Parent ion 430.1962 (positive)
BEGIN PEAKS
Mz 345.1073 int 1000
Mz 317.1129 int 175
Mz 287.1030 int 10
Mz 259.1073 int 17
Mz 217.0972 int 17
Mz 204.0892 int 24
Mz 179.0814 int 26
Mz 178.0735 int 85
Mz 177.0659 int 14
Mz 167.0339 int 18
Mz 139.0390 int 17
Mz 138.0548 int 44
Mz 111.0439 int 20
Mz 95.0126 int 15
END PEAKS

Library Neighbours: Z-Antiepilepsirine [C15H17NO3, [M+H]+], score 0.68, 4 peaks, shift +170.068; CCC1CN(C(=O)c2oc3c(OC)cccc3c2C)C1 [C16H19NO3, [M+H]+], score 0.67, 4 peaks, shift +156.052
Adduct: [M+H]+
Formula: C22H27N3O6
Fragments: 345.1073 C17H17N2O6+; 317.1129 C16H17N2O5+; 178.0735 C9H10N2O2+; 138.0548 C7H8NO2+
Neutral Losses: C5H11N (piperidine) to 345.1073
Smiles: N1(C(=O)c2ccco2)CCN(Cc2cc(=O)c(OCC(=O)N3CCCCC3)co2)CC1
Instrument: Orbitrap ID-X
Collision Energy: NCE 30
